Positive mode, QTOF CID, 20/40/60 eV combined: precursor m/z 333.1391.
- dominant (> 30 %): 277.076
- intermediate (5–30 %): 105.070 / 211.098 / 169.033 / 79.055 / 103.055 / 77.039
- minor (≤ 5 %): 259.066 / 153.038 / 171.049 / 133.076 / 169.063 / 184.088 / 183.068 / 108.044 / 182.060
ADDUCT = [M+H]+
PRECURSOR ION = C16H21N4O2S+
FRAGMENTS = 277.076 C12H13N4O2S+; 259.066 C12H11N4OS+; 169.033 C8H9O2S+; 153.038 C8H9OS+; 105.070 C8H9+; 103.055 C8H7+; 79.055 C6H7+; 77.039 C6H5+
NEUTRAL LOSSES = C4H8 (butene) to 277.076
FORMULA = C16H20N4O2S
RDBE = 9
SMILES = CCc1ccc(S(=O)(=O)Nc2nn(C(C)(C)C)cc2C#N)cc1
NAME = N-(1-tert-butyl-4-cyano-1H-pyrazol-3-yl)-4-ethylbenzene-1-sulfonamide
